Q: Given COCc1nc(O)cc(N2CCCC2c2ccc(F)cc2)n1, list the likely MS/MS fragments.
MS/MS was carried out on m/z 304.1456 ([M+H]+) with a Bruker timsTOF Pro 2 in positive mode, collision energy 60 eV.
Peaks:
strong (>30%): 109.0453 [C7H6F+]
medium (5-30%): 83.0299 127.0548 128.0624 129.0694 [C10H9+] 133.0455 [C9H6F+] 134.0491 146.0532 [C10H7F+] 147.0606 [C10H8F+] 149.0764 [C10H10F+]
weak (<5%): 89.0716 135.0583
